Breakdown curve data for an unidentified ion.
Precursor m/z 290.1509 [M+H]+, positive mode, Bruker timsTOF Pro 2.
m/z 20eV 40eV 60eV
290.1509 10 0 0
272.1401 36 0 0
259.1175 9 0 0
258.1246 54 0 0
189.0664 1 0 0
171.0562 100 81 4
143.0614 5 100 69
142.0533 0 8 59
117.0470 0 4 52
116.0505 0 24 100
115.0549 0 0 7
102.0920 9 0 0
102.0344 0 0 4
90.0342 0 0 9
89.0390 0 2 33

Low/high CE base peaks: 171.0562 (C10H7N2O+) / 116.0505 (C8H6N+).
- Main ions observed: 272.1401 C15H18N3O2+; 258.1246 C14H16N3O2+; 171.0562 C10H7N2O+; 143.0614 C9H7N2+; 142.0533 C9H6N2+; 116.0505 C8H6N+; 89.0390 C7H5+
- Molecular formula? C15H19N3O3
- Elucidated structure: c1ccn(-c2cccc(C(=O)N(C)CC(O)COC)c2)n1
